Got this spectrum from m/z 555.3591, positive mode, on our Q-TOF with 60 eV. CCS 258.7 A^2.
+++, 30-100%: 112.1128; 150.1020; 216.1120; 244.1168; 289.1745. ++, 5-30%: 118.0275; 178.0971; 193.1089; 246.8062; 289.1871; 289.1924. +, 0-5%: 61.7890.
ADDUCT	[2M+Na]+
FORMULA	C12H22N6O
NAME	1-(2-aminoethyl)-N-[2-cyclopropyl-2-(dimethylamino)ethyl]-1H-1,2,3-triazole-4-carboxamide
SMILES	CN(C)C(CNC(=O)c1cn(CCN)nn1)C1CC1
